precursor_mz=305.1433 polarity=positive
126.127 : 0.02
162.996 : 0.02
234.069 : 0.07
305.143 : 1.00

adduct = [M+H]+
neutral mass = 304.1358
candidate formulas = C15H26ClO2P (+0.4 ppm), C15H20N4OS (+0.8 ppm), C11H23ClF2N2O3 (-1.7 ppm), C13H22FN2O3P (+2.7 ppm); 15 CHNOPSFCl formulas within 5 ppm
formula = C15H20N4OS
fragments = 234.069 C11H12N3OS+
neutral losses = C4H9N (pyrrolidine) to 234.069
smiles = O=C(NCCCCN1CCCC1)c1ccc2nsnc2c1
instrument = Orbitrap ID-X
collision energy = NCE 20%
